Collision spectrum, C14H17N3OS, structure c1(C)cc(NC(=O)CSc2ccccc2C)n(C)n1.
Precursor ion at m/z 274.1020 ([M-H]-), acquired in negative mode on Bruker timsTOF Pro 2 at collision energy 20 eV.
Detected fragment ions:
Mass | Abund
110.073 | 123
122.020 | 342
123.028 | 810
127.035 | 32
137.043 | 284
163.022 | 271
200.119 | 113
274.102 | 1000
CCS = 169.3
